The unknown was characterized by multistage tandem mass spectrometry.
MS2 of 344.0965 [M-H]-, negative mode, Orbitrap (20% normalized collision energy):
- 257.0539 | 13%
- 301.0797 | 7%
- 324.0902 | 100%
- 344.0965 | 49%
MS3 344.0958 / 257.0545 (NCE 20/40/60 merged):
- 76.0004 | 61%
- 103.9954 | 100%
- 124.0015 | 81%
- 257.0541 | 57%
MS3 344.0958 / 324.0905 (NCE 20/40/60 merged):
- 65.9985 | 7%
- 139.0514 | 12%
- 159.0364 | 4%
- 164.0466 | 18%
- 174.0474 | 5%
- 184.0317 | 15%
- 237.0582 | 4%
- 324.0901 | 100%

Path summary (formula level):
C16H12F2N5O2-, minus FH gives C16H11FN5O2-
FORMULA: C16H13F2N5O2
SMILES: COC(=O)c1cnn(-c2cc(Nc3c(F)cccc3F)ncn2)c1C
